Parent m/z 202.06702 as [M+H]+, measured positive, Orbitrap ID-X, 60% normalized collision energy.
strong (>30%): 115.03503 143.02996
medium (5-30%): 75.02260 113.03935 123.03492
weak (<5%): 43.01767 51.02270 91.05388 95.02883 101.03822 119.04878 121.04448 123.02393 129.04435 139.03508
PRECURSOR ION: C9H10F2NO2+
FRAGMENTS: 115.03503 C6H5F2+; 95.02883 C6H4F+; 75.02260 C6H3+
DIAGNOSTIC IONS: 91.05388 = benzyl/tropylium
FORMULA: C9H9F2NO2
RDBE: 5
GROUPS: carboxylic acid; primary amine; benzene ring; aryl fluoride
SMILES: Fc1ccc(C(N)CC(=O)O)c(F)c1
NAME: (3R)-3-amino-3-(2,4-difluorophenyl)propanoic acid
